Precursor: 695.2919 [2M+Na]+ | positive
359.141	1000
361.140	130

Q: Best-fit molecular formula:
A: C17H24N2O3S
Q: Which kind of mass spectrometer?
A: Bruker timsTOF Pro 2
Q: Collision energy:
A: 40 eV
Q: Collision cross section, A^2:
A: 263.9
